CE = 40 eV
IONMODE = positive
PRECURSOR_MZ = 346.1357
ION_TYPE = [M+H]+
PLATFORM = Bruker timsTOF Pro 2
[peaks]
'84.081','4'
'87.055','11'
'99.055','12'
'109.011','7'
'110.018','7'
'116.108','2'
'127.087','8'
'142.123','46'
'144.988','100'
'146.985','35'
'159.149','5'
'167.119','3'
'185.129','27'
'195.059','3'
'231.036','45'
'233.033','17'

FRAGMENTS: 231.036 C9H12ClN2OS+, 144.988 C6H6ClS+, 142.123 C8H16NO+
FORMULA: C15H24ClN3O2S
RDBE: 5
SMILES: CC1CN(CCNC(=O)NCCc2ccc(Cl)s2)CC(C)O1
NAME: 3-[2-(5-chlorothiophen-2-yl)ethyl]-1-[2-(2,6-dimethylmorpholin-4-yl)ethyl]urea
